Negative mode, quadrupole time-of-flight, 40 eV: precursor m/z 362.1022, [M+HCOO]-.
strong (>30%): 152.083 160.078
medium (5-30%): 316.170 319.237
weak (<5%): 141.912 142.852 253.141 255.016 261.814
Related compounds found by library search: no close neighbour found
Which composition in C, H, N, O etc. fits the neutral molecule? C15H16ClN5O
Structural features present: methoxy; aniline nitrogen; nitrile; benzene ring; pyrrolidine; aryl chloride
Structure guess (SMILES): c1(Cl)cc(N2CC(OC)CC2c2nncn2C)ccc1C#N
